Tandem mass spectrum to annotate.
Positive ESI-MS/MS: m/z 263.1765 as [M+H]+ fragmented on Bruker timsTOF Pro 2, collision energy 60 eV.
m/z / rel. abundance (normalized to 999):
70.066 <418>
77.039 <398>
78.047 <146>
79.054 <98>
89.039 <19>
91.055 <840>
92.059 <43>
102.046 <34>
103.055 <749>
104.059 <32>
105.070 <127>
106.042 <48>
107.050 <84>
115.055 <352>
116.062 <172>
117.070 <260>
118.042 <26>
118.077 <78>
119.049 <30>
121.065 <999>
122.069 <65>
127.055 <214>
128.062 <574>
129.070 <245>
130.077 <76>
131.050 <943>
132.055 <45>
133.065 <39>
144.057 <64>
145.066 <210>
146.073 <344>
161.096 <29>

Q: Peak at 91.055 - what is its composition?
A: C7H7+
Q: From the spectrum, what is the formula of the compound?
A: C15H22N2O2
Q: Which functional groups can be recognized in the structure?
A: methoxy; urea; benzene ring; pyrrolidine
Q: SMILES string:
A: CCCNC(=O)N1CCCC1c1ccc(OC)cc1
